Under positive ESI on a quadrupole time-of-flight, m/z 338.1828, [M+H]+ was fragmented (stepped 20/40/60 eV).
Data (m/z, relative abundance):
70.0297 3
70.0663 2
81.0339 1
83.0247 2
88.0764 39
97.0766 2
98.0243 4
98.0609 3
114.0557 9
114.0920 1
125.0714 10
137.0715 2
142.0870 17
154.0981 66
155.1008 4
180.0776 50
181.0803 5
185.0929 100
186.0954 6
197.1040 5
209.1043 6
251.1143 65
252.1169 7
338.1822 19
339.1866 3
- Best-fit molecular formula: C15H23N5O4
- Translate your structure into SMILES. Cc1noc(C2CCN(C(=O)NCCC(=O)N3CCOCC3)C2)n1
